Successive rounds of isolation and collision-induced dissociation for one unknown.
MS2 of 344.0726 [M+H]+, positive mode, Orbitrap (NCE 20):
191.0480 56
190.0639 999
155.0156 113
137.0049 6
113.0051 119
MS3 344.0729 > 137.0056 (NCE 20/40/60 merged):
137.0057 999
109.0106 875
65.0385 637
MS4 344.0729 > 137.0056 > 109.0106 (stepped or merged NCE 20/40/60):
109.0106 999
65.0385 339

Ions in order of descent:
C13H18N3O4S2+ -(C6H13N3O3S)-> C7H5OS+ -(CO)-> C6H5S+
{"formula": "C13H17N3O4S2", "smiles": "CCn1cc(S(=O)(=O)NC(CC(=O)O)c2ccsc2)nc1C"}
